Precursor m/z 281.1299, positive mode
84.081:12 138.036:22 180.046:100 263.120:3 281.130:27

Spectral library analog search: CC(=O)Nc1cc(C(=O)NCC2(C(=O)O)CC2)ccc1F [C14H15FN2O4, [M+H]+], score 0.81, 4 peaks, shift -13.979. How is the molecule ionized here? [M+H]+. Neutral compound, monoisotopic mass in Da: 280.1223. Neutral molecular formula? C14H17FN2O3. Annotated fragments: 180.046 C9H7FNO2+, 138.036 C7H5FNO+, 84.081 C5H10N+. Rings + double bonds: 7. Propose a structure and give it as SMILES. CC(=O)Nc1ccc(C(=O)N2CCCC2CO)cc1F. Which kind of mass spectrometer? Bruker timsTOF Pro 2. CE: 20 eV. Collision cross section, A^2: 166.2.
